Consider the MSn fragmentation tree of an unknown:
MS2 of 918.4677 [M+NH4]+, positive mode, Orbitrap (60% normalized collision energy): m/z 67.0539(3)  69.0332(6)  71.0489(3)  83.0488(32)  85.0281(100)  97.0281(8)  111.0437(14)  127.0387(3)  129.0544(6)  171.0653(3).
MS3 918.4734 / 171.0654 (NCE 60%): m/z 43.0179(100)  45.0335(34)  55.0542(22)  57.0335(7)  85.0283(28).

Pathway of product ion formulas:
C44H72NO19+, minus C36H61NO15 gives C8H11O4+
Determine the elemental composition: C44H68O19. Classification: Lipids and lipid-like molecules > Steroids and steroid derivatives > Steroid lactones. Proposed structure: COC1CC(OC2CCC3(C)C(CCC4C3CCC3(C)C(C5=CC(=O)OC5)C(OC(C)=O)CC43O)C2)OC(C)C1OC1OC(COC2OC(CO)C(O)C(O)C2O)C(O)C(O)C1O. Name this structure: challenge-055.
